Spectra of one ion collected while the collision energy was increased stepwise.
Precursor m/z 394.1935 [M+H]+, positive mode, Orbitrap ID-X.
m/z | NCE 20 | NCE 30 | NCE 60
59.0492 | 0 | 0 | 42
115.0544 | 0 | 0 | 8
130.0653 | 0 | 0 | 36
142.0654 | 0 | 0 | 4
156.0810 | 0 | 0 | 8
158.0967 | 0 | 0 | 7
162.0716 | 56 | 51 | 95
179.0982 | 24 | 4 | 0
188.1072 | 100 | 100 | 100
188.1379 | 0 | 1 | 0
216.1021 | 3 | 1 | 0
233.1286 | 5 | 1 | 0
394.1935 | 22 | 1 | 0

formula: C23H24FN3O2
smiles: COCCn1cc(CC(=O)NCCc2c[nH]c3ccc(F)cc23)c2ccccc21
